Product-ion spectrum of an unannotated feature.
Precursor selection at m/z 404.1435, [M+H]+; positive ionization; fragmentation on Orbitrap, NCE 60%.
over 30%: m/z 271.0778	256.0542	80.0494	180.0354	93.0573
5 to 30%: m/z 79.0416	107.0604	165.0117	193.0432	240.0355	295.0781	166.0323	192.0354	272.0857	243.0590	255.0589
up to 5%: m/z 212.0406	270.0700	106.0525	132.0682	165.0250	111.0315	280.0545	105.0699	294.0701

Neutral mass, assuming [M+H]+: 404.1435 - 1.0073 = 403.1362 Da.
Mass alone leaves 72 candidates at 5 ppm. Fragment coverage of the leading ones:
C12H18FN9O6 -0.5 ppm, 95%
C20H22FN3O3S -0.9 ppm, 100%
C23H21N3O2S +1.9 ppm, 100%
C15H17N9O5 +2.4 ppm, 96%
Tied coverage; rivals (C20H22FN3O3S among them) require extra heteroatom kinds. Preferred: C23H21N3O2S, +1.9 ppm, RDBE 15.
Observed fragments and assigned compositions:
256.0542 C13H10N3OS+, loss of C10H12O
240.0355 C13H8N2OS+, loss of C10H14NO
193.0432 C9H9N2OS+, loss of C14H13NO
180.0354 C8H8N2OS+, loss of C15H14NO
166.0323 C8H8NOS+, loss of C15H14N2O
107.0604 C6H7N2+, loss of C17H15NO2S
93.0573 C6H7N+, loss of C17H15N2O2S
80.0494 C5H6N+, loss of C18H16N2O2S
79.0416 C5H5N+, loss of C18H17N2O2S
Observed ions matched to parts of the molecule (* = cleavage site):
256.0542 *Oc1ccc2nc(N(*)Cc3ccncc3)sc2c1
193.0432 *CN(*)c1nc2ccc(OC)cc2s1
180.0354 *N(*)c1nc2ccc(OC)cc2s1
166.0323 *c1nc2ccc(OC)cc2s1
Verdict: c1(N(Cc2ccncc2)C(=O)CCc2ccccc2)nc2ccc(OC)cc2s1 (formula C23H21N3O2S).
